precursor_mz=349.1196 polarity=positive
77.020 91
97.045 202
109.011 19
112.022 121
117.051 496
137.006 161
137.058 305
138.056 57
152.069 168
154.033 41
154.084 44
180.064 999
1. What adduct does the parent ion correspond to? [M+H]+
2. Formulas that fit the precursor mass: C15H19F3N2O2S (+1.1 ppm), C16H22ClFO5 (-4.8 ppm), C17H26ClFS2 (-7.3 ppm), C10H20N8O2S2 (-7.9 ppm); 98 CHNOPSFCl formulas within 10 ppm
3. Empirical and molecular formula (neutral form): C15H19F3N2O2S
4. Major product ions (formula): 180.064 C7H9F3NO+, 152.069 C6H9F3N+, 137.058 C6H8F3+, 137.006 C7H5OS+, 117.051 C6H7F2+, 112.022 C5H6NS+, 97.045 C6H6F+, 77.020 C3H3F2+
5. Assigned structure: CC(=O)NC(CC(=O)N1CCCC(C(F)(F)F)C1)c1cccs1
6. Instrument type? Bruker timsTOF Pro 2
7. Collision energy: 40 eV
8. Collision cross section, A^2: 173.8
